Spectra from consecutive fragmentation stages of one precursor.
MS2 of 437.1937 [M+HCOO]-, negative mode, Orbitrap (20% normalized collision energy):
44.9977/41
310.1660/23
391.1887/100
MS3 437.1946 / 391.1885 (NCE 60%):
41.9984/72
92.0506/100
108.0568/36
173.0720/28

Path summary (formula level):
C22H25N6O4-, minus CH2O2 gives C21H23N6O2-
Provide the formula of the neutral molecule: C21H24N6O2
Structure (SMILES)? Cc1ccc(N2CCCC(NC(=O)c3ccc(-n4c(C)c[nH]c4=O)cc3)C2)nn1
Name: 4-(5-methyl-2-oxo-2,3-dihydro-1H-imidazol-1-yl)-N-[1-(6-methylpyridazin-3-yl)piperidin-3-yl]benzamide
